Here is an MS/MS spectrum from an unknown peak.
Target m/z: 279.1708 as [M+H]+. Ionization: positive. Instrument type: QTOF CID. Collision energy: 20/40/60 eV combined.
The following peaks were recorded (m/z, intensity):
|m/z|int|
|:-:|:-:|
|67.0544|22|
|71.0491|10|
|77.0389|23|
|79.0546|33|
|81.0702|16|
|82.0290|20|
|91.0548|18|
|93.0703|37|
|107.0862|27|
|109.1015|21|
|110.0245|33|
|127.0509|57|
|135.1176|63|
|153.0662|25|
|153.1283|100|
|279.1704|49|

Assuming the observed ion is [M+H]+, M is 279.1708 - 1.0073 = 278.1635 Da.
At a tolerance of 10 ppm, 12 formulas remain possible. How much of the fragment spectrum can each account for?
C15H22N2O3 +1.7 ppm, 100%
C9H23N6O2P +5.4 ppm, 80%
C8H19FN8O2 +7.3 ppm, 80%
Given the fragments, C15H22N2O3 is the most plausible formula (+1.7 ppm; RDBE 6).
So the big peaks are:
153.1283 C10H17O+, loss of C5H6N2O2
153.0662 C7H9N2O2+, loss of C8H14O
135.1176 C10H15+, loss of C5H8N2O3
127.0509 C5H7N2O2+, loss of C10H16O
110.0245 C5H4NO2+, loss of C10H19NO
107.0862 C8H11+, loss of C7H12N2O3
93.0703 C7H9+, loss of C8H14N2O3
79.0546 C6H7+, loss of C9H16N2O3
77.0389 C6H5+, loss of C9H18N2O3
Pieces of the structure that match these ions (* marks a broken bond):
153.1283 *C1CCOC2(CCCCC2)C1
127.0509 *NC(=O)Cc1ccon1
110.0245 *C(=O)Cc1ccon1
93.0703 *CC1(*)CCCCC1
What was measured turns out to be O=C(Cc1ccon1)NC1CCOC2(CCCCC2)C1, i.e. C15H22N2O3.
